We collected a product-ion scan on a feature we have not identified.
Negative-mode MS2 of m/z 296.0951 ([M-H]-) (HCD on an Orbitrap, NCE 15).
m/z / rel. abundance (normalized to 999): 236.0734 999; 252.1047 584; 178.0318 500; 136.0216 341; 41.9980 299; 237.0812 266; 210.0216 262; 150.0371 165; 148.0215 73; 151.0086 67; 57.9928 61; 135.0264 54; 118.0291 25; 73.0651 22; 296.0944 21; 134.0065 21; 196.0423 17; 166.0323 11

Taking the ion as [M-H]-, the neutral mass is 296.0951 + 1.0073 = 297.1024 Da.
17 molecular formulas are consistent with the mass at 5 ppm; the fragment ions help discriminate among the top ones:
C8H20N5O3PS -0.2 ppm, 69%
C15H12FN5O -0.7 ppm, 50%
C9H20ClN5O2S -0.8 ppm, 51%
C14H19NO4S -3.7 ppm, 99%
C12H13F2N5O2 -4.6 ppm, 67%
Assigning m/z 148.0215 as C8H6NS- works for C14H19NO4S; the same peak has no subformula in C8H20N5O3PS.
Formula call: C14H19NO4S | -3.7 ppm | RDBE 6
Peak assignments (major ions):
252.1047 C13H18NO2S-, loss of carbon dioxide (CO2)
236.0734 C12H14NO2S-, loss of C2H4O2
178.0318 C9H8NOS-, loss of C5H10O3
136.0216 C7H6NS-, loss of C7H12O4
41.9980 CNO-, loss of C13H18O3S; cyanate
Portions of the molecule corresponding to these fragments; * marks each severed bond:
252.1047 *C(NC(=O)OC(C)(C)C)c1ccc(SC)cc1
We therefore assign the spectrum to CSc1ccc(C(NC(=O)OC(C)(C)C)C(=O)O)cc1, a compound of formula C14H19NO4S.
